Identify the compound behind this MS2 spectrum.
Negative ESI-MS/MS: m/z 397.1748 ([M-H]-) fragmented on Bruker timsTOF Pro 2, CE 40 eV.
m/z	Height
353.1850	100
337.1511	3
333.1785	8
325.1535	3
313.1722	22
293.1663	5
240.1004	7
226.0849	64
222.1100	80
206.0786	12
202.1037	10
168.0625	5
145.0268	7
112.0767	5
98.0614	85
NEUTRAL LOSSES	CO2 (carbon dioxide) to 353.1850
FORMULA	C20H25F3N2O3
GROUPS	carboxylic acid; amide; tertiary amine; benzene ring; piperidine; trifluoromethyl
NAME	1-[({1-methyl-2-[4-(trifluoromethyl)phenyl]piperidin-3-yl}methyl)carbamoyl]cyclobutane-1-carboxylic acid
SMILES	CN1CCCC(CNC(=O)C2(C(=O)O)CCC2)C1c1ccc(C(F)(F)F)cc1
